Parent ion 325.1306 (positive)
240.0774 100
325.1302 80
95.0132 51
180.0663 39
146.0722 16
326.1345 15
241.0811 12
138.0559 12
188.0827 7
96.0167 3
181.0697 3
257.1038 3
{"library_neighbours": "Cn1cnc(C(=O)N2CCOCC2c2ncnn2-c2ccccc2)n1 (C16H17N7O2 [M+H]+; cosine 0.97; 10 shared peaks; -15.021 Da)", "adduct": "[M+H]+", "formula": "C17H16N4O3", "name": "4-(furan-2-carbonyl)-3-(1-phenyl-1H-1,2,4-triazol-5-yl)morpholine", "smiles": "O=C(c1ccco1)N1CCOCC1c1ncnn1-c1ccccc1", "instrument": "Bruker timsTOF Pro 2", "collision_energy": "20 eV", "ccs": "170.5"}
